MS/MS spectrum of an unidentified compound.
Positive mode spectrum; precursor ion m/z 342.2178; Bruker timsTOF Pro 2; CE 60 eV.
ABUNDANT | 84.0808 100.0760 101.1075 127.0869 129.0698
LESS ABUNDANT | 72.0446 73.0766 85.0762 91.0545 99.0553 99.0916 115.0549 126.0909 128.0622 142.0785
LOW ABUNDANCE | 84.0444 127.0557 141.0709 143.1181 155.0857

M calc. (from [M+H]+): 342.2178 - 1.0073 = 341.2105 Da
10 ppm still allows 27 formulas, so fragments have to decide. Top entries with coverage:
C20H27N3O2 +0.6 ppm, 100%
C13H24FN9O +5.1 ppm, 99%
C16H23N9 +8.4 ppm, 100%
Fragment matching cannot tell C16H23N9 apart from C20H27N3O2; the correct formula is C20H27N3O2 (+0.6 ppm, RDBE 9).
Main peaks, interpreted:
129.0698 C10H9+, loss of C10H19N3O2
127.0869 C6H11N2O+, loss of C14H17NO
101.1075 C5H13N2+, loss of C15H15NO2
100.0760 C5H10NO+, loss of C15H18N2O
84.0808 C5H10N+, loss of C15H18N2O2
The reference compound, CC(=O)N1CCCN(C(=O)NCC2CC23CCc2ccccc23)CC1, has the formula C20H27N3O2.
